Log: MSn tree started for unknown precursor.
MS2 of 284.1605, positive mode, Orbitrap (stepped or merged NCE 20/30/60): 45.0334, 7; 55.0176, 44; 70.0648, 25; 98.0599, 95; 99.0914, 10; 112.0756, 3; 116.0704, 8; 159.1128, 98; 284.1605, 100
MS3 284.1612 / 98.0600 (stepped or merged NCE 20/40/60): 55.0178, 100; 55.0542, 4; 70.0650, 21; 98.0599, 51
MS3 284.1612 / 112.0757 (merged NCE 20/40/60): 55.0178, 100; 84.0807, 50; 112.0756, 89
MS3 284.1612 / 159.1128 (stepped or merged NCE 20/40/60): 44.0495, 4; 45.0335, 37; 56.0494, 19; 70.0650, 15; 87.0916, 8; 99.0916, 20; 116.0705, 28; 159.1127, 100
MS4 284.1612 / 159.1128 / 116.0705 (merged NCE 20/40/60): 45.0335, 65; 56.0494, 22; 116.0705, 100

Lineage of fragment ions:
C13H22N3O4+, minus C8H14N2O3 gives C5H8NO+
C13H22N3O4+, minus C7H12N2O3 gives C6H10NO+
C13H22N3O4+, minus C6H7NO2 gives C7H15N2O2+, minus C2H5N gives C5H10NO2+
What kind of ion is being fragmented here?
[M+H]+
Molecular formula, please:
C13H21N3O4
Structure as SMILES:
C(=O)(COC)N1CCN(C(=O)C2CCCC(=O)N2)CC1
